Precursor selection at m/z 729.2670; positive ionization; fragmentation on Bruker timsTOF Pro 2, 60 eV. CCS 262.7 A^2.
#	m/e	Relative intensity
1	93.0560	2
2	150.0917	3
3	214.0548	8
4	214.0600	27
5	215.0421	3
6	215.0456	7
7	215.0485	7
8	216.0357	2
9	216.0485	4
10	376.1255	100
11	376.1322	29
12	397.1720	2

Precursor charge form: [2M+Na]+
Formula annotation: C19H19N3O4
Proposed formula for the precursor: C38H38N6NaO8+
Q: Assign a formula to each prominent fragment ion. 214.0600 C11H8N3O2+
Output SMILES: Cc1ccccc1C(CC(=O)O)NC(=O)Cn1c(=O)[nH]c2ccccc21
